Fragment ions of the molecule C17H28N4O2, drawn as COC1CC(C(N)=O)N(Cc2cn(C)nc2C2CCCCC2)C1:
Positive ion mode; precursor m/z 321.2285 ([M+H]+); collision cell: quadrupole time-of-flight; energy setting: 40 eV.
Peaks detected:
Product m/z	Relative intensity [%]	ion
109.0763	100.0	C6H9N2+
177.1391	78.2	C11H17N2+
97.0764	10.4	C5H9N2+
81.0701	8.7	C6H9+
135.0920	3.6	C8H11N2+
123.0916	3.1	C7H11N2+
100.0759	2.1	C5H10NO+
